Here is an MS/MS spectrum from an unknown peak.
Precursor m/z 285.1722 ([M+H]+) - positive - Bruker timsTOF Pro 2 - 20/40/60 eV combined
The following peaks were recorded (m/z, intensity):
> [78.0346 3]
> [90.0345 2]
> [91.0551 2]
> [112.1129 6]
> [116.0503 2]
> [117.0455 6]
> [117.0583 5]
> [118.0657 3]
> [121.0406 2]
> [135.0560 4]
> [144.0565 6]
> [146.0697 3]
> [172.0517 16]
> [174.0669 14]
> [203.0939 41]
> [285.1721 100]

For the [M+H]+ case the neutral comes to 285.1722 - 1.0073 = 284.1649 Da.
Against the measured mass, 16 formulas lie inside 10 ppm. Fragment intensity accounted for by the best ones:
C8H22ClFN8 +3.3 ppm, 72%
C16H20N4O +4.3 ppm, 97%
C8H24N6O3S +6.6 ppm, 70%
C11H20F4N4 +8.8 ppm, 58%
Formula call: C16H20N4O | +4.3 ppm | RDBE 9
Working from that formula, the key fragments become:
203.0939 C10H11N4O+, loss of C6H10
174.0669 C9H8N3O+, loss of C7H13N
172.0517 C9H6N3O+, loss of C7H15N
144.0565 C8H6N3+, loss of C8H15NO
135.0560 C7H7N2O+, loss of C9H14N2
117.0455 C7H5N2+, loss of C9H16N2O
112.1129 C7H14N+, loss of C9H7N3O
Matched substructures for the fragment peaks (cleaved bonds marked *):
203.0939 *N(C)C(=O)c1ccc(-n2cccn2)nc1
174.0669 *C(=O)c1ccc(-n2cccn2)nc1
172.0517 *C(=O)c1ccc(-n2cccn2)nc1
144.0565 *c1ccc(-n2cccn2)nc1
Compound: CN(C(=O)c1ccc(-n2cccn2)nc1)C1CCCCC1; Formula: C16H20N4O
